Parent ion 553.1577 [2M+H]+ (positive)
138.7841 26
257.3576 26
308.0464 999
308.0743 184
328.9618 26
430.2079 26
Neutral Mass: 276.0744
Formula: C11H14F2N2O2S
Instrument: Bruker timsTOF Pro 2
Collision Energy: 40 eV
Ccs: 214.0
